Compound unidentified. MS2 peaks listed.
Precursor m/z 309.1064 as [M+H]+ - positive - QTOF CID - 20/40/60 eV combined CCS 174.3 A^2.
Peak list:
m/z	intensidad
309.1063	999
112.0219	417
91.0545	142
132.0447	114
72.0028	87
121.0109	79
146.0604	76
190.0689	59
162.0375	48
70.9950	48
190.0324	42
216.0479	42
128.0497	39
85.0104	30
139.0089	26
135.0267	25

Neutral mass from [M+H]+: 309.1064 - 1.0073 = 308.0991 Da.
10 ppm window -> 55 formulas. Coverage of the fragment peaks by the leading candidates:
C15H17FN2O2S -1.1 ppm, 98%
C18H16N2OS +2.6 ppm, 98%
C8H14F2N8OS +3.9 ppm, 98%
Fragment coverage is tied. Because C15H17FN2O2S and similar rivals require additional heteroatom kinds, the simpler C18H16N2OS is chosen (+2.6 ppm; RDBE 12).
Which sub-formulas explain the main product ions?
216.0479 C12H10NOS+, loss of C6H7N
190.0689 C11H12NS+, loss of C7H5NO
112.0219 C5H6NS+, loss of C13H11NO
91.0545 C7H7+, loss of C11H10N2OS; benzyl/tropylium
Fragment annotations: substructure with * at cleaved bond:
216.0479 *C(=O)c1sc(Cc2ccccc2)nc1C
190.0689 *c1sc(Cc2ccccc2)nc1C
112.0219 *Cc1nc(C)c(*)s1
91.0545 *Cc1ccccc1
It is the C18H16N2OS compound drawn as Cc1nc(Cc2ccccc2)sc1C(=O)Nc1ccccc1.
